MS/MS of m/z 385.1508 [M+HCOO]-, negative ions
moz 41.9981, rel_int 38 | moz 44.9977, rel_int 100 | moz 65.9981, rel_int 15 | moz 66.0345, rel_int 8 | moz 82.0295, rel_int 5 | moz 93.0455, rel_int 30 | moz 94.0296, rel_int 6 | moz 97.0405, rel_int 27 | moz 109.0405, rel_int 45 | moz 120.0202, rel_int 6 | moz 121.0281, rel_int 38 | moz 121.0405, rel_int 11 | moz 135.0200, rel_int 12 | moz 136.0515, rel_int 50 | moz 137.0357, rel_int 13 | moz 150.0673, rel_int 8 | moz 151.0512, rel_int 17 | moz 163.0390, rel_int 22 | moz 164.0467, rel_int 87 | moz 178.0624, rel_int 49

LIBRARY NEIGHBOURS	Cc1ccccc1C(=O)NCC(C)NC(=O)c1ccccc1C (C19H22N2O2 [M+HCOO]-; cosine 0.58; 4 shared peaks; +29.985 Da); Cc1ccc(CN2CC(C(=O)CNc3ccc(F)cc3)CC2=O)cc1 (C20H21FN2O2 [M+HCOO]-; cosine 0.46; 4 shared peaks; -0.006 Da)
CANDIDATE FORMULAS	C14H24F3N2O2P (-0.4 ppm), C18H28O2S2 (-1.4 ppm), C11H17FN10O2 (+1.8 ppm), C15H26F2O4S (+1.8 ppm), C18H20N4O3 (-2.8 ppm); 26 CHNOPSFCl formulas within 5 ppm
FORMULA	C18H20N4O3
FRAGMENTS	178.0624 C8H8N3O2-, 164.0467 C7H6N3O2-, 136.0515 C6H6N3O-
SMILES	Cc1ccc(CCNC(=O)Cn2c(C)nc3onc(C)c3c2=O)cc1
NAME	2-{3,6-DIMETHYL-4-OXO-4H,5H-[1,2]OXAZOLO[5,4-D]PYRIMIDIN-5-YL}-N-[2-(4-METHYLPHENYL)ETHYL]ACETAMIDE
INSTRUMENT	Orbitrap ID-X
COLLISION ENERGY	NCE 60
